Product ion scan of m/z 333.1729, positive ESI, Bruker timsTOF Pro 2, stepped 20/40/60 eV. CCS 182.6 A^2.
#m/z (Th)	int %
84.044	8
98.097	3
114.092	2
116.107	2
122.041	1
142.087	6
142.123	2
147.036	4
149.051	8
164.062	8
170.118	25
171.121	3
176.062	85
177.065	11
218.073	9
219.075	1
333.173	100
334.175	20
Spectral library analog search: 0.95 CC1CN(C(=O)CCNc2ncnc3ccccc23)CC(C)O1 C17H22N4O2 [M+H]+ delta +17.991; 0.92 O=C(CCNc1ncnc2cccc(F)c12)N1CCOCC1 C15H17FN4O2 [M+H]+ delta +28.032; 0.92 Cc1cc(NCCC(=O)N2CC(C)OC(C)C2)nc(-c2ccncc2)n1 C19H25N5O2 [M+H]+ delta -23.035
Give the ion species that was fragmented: [M+H]+
Possible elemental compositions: C17H21FN4O2 (+2.3 ppm), C12H22ClFN8 (+4.9 ppm), C12H21F5N4O (+6.2 ppm), C22H21FN2 (-9.8 ppm); 42 CHNOPSFCl formulas within 10 ppm
What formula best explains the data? C17H21FN4O2
Identify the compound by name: 1-(2,6-dimethylmorpholin-4-yl)-3-[(5-fluoroquinazolin-4-yl)amino]propan-1-one
Can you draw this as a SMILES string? CC1CN(C(=O)CCNc2ncnc3cccc(F)c23)CC(C)O1
